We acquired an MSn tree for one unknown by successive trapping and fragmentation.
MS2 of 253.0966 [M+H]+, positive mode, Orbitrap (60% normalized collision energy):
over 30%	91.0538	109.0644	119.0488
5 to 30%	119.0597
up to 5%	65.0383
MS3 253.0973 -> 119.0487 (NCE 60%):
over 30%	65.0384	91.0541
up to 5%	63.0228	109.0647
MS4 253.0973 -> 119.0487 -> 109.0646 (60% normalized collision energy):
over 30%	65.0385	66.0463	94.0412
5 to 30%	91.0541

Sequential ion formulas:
C15H13N2O2+ -(C7H6N2O)-> C8H7O+
Question: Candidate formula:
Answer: C15H12N2O2
Question: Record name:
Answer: BAMB-4
Question: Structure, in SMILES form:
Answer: Cc1ccc(C(=O)Nc2noc3ccccc23)cc1
